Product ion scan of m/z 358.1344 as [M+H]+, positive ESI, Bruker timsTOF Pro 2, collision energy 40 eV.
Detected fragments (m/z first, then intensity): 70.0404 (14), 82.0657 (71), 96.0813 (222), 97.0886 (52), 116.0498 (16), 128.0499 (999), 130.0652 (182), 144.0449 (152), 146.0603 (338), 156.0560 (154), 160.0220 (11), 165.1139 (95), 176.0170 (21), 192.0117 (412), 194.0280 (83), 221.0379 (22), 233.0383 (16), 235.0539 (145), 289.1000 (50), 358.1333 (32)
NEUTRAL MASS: 357.1259
FRAGMENTS: 192.0117 C9H6NO2S+, 128.0499 C9H6N+, 96.0813 C6H10N+
FORMULA: C17H19N5O2S
GROUPS: sulfonamide, benzene ring, pyridine, piperidine
SMILES: C1CCC(Cn2cncn2)CN1S(=O)(=O)c1cccc2cnccc12
NAME: 5-({3-[(1H-1,2,4-triazol-1-yl)methyl]piperidin-1-yl}sulfonyl)isoquinoline
